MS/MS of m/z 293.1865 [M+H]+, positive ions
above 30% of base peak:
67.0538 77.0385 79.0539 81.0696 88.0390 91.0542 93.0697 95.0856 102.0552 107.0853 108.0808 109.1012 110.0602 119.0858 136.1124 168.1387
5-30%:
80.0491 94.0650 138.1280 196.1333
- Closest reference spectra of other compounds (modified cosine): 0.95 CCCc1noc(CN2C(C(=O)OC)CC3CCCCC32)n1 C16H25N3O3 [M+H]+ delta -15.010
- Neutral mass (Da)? 292.1787
- Predicted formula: C16H24N2O3
- Product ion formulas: 136.1124 C9H14N+; 102.0552 C4H8NO2+; 91.0542 C7H7+
- Groups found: ester, methoxy, tertiary amine, pyrrolidine
- Structure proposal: CCc1cnc(CN2C(C(=O)OC)CC3CCCCC32)o1
- Which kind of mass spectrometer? Bruker timsTOF Pro 2
- CE: 60 eV
- Collision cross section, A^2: 167.6
